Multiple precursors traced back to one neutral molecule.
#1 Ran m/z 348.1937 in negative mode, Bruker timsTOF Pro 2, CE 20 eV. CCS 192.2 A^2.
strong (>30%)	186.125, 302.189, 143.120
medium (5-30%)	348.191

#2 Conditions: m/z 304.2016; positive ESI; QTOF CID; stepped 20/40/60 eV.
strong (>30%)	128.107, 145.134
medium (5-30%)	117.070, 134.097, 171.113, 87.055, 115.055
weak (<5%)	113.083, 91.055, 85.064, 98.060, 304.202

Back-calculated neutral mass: 303.1955 from 348.1937 as [M+HCOO]-, 303.1943 from 304.2016 as [M+H]+.
formula	C17H25N3O2
fragments	from the [M+HCOO]- precursor, 302.189 C17H24N3O2-, 186.125 C8H16N3O2-, 143.120 C7H15N2O-
smiles	CC(C)(C)C(=O)NCCNC(=O)NC1Cc2ccccc2C1
name	N-(2-{[(2,3-dihydro-1H-inden-2-yl)carbamoyl]amino}ethyl)-2,2-dimethylpropanamide
